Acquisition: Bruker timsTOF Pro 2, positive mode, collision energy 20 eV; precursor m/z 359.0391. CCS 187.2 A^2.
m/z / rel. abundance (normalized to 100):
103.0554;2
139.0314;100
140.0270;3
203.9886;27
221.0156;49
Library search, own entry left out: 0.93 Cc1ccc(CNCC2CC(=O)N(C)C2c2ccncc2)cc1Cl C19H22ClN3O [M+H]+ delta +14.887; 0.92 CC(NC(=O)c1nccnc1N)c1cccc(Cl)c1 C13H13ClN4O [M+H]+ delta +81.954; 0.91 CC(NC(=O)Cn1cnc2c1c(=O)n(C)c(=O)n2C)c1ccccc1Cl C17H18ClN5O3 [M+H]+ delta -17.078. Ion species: [M+H]+. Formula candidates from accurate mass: C15H16Cl2N2O2S (+2.4 ppm), C12H13F3O7S (-4.4 ppm), C10H14Cl2F2N6S (-7.7 ppm); 168 CHNOPSFCl formulas within 10 ppm. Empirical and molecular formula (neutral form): C15H16Cl2N2O2S. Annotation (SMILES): CC(NCc1ccc(S(N)(=O)=O)c(Cl)c1)c1cccc(Cl)c1.
